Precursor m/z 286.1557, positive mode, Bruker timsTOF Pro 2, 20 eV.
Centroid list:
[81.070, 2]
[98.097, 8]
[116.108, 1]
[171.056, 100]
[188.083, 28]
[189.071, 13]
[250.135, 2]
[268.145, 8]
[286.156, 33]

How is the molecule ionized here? [M+H]+. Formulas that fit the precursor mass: C8H21ClFN7O (+1.4 ppm), C13H20FN3O3 (-1.6 ppm), C16H19N3O2 (+2.4 ppm), C13H23ClF3N (+4.6 ppm), C12H25ClFNO3 (-8.0 ppm); 20 CHNOPSFCl formulas within 10 ppm. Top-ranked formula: C16H19N3O2. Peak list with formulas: 188.083 C10H10N3O+, 171.056 C10H7N2O+, 98.097 C6H12N+. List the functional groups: amide, alcohol, benzene ring, imidazole. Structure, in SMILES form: C1CCC1(CO)CNC(=O)c1c[nH]c(-c2ccccc2)n1. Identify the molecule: N-{[1-(hydroxymethyl)cyclobutyl]methyl}-2-phenyl-1H-imidazole-4-carboxamide.
